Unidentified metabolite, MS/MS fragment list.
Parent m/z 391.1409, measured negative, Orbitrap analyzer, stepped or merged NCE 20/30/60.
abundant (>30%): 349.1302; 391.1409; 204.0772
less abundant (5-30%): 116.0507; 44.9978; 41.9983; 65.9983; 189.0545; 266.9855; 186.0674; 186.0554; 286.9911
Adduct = [M-H]-
Formula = C21H20N4O4
Groups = amide; methoxy; benzene ring
Smiles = COc1ccccc1NC(=O)Cc1noc(C2Cc3ccccc3N2C(C)=O)n1
